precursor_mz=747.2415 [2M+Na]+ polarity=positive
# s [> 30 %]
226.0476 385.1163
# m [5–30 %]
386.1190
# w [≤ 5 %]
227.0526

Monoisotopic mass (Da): 362.1267. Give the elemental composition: C21H18N2O4. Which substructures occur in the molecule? carboxylic acid, amide, benzene ring. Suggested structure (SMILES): O=C(O)C1Cc2ccccc2CN1C(=O)Cc1coc(-c2ccccc2)n1. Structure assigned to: 2-[2-(2-phenyl-1,3-oxazol-4-yl)acetyl]-1,2,3,4-tetrahydroisoquinoline-3-carboxylic acid. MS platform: Bruker timsTOF Pro 2. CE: stepped 20/40/60 eV. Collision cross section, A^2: 259.3.
